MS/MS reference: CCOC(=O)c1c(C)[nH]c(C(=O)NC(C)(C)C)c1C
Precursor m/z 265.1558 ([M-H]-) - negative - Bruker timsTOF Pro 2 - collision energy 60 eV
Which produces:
strong (>30%): 92.0502 [C6H6N-] 93.0581 [C6H7N-] 94.0658 [C6H8N-]
medium (5-30%): 119.0610 [C7H7N2-] 122.0611 [C7H8NO-] 137.0722 [C7H9N2O-]
weak (<5%): 166.0873 [C9H12NO2-] 166.0986
